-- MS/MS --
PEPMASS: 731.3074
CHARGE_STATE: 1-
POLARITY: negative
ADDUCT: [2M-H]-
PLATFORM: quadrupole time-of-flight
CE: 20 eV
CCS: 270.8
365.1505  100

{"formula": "C21H22N2O4", "fragments": "365.1505 C21H21N2O4-"}
